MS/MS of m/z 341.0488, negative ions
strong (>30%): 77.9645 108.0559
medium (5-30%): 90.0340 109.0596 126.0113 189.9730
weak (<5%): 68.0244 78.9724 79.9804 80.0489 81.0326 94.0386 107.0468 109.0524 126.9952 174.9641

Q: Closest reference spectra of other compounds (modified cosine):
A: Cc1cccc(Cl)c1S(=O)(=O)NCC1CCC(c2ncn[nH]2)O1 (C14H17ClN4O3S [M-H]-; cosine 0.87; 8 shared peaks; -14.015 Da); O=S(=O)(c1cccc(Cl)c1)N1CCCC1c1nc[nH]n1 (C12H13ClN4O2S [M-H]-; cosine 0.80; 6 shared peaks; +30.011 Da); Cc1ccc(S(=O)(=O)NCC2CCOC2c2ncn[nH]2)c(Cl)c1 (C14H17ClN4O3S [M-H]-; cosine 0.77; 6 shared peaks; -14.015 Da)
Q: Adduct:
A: [M-H]-
Q: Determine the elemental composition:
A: C13H15ClN4O3S
Q: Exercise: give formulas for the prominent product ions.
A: 189.9730 C6H5ClNO2S-, 108.0559 C5H6N3-, 77.9645 NO2S-
Q: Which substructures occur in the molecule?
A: sulfonamide; benzene ring; aryl chloride
Q: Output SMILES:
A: O=S(=O)(NCC1CCC(c2ncn[nH]2)O1)c1ccccc1Cl
Q: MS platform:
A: Bruker timsTOF Pro 2
Q: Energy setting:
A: 60 eV
Q: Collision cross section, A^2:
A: 170.1
